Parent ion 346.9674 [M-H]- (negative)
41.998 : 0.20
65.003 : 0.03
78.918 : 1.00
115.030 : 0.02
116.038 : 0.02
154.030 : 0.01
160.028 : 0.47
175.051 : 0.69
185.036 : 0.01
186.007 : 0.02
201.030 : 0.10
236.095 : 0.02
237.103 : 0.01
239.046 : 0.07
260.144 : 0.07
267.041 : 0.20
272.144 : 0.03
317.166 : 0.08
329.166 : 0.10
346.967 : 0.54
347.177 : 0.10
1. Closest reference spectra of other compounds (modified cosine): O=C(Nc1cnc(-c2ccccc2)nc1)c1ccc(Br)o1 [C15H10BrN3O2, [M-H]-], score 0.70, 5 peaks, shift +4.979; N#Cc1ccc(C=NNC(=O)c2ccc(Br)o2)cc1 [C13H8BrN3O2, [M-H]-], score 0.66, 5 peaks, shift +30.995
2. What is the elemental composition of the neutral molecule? C14H9BrN2O4
3. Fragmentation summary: 267.041 C14H7N2O4-, 239.046 C13H7N2O3-, 201.030 C10H5N2O3-, 175.051 C9H7N2O2-, 160.028 C8H4N2O2-, 78.918 Br-, 65.003 C4HO-, 41.998 CNO-
4. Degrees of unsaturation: 11
5. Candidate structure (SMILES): CN1C(=O)c2ccc(NC(=O)c3ccc(Br)o3)cc2C1=O
6. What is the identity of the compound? 5-bromo-N-(2-methyl-1,3-dioxo-2,3-dihydro-1H-isoindol-5-yl)furan-2-carboxamide
7. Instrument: Orbitrap ID-X, MSn scans merged into one pseudo-MS2
8. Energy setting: stepped or merged NCE 20/30/40/60
